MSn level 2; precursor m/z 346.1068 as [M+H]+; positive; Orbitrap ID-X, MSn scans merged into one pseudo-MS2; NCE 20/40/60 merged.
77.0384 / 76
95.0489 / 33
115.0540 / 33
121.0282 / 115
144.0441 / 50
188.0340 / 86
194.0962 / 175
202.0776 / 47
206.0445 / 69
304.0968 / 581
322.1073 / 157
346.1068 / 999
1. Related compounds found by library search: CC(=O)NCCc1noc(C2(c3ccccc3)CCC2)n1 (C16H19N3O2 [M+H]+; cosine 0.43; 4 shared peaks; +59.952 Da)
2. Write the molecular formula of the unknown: C21H15NO4
3. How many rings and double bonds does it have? 15
4. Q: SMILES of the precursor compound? Cc1ccccc1-c1cc2oc(=O)cc(O)c2c(=O)n1-c1ccccc1
